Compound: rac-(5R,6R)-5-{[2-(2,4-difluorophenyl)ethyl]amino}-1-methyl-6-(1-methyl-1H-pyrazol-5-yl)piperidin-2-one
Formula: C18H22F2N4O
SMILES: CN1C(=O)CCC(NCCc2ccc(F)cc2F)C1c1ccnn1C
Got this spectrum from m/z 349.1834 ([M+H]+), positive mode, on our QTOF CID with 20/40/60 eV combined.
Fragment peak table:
95.0611 5
101.0392 30
121.0456 29
141.0520 93
224.0889 5
264.1316 9
276.1316 16
290.1474 5
318.1419 100
349.1846 27
CCS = 178.7
